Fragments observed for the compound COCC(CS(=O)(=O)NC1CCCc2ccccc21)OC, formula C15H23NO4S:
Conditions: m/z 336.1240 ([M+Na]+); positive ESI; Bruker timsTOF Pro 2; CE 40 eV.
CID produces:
over 30%: 108.044, 131.086 [C10H11+]
5 to 30%: 80.049, 91.054 [C7H7+], 91.056, 136.040
up to 5%: 78.034, 78.036 [C2H8NS+], 245.077, 336.123 [C15H23NNaO4S+]
Collision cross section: 177.2
